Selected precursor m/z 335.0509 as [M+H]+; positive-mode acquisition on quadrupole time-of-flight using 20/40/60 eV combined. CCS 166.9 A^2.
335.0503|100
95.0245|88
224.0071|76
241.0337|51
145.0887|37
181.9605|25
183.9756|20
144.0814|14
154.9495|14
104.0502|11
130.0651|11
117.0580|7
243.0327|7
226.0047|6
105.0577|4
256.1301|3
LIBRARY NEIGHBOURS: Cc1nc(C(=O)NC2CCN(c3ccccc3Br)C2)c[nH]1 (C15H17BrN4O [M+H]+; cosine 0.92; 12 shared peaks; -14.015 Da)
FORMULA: C14H15BrN4O
PRECURSOR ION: C14H16BrN4O+
SMILES: O=C(NC1CCN(c2ccccc2Br)C1)c1cn[nH]c1
